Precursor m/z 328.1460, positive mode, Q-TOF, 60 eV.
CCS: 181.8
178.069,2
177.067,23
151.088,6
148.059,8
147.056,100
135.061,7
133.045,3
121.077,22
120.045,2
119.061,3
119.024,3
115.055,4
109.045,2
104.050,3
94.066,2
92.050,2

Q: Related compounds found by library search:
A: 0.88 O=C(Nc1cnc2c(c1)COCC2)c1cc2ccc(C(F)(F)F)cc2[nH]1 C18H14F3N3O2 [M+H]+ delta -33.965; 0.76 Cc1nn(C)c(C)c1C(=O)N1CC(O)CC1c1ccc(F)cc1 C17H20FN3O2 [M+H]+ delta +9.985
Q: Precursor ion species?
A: [M+H]+
Q: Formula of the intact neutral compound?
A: C18H18FN3O2
Q: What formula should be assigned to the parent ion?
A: C18H19FN3O2+
Q: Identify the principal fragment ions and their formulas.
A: 177.067 C9H9N2O2+, 147.056 C8H7N2O+, 135.061 C9H8F+
Q: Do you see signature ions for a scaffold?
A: 109.045 = fluorobenzyl
Q: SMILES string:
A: O=C(Nc1cnc2c(c1)COCC2)NC1CCc2cc(F)ccc21
